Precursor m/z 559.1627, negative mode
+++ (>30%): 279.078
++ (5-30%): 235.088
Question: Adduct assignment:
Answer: [2M-H]-
Question: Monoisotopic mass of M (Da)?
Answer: 280.0848
Question: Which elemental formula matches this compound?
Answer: C16H12N2O3
Question: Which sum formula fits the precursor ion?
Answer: C32H23N4O6-
Question: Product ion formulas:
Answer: 279.078 C16H11N2O3-, 235.088 C15H11N2O-
Question: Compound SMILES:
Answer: N#Cc1cccc(C(=O)Nc2cccc(CC(=O)O)c2)c1
Question: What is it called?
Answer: 2-[3-(3-cyanobenzamido)phenyl]acetic acid
Question: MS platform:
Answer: Bruker timsTOF Pro 2
Question: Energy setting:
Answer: 20 eV
Question: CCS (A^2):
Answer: 225.1
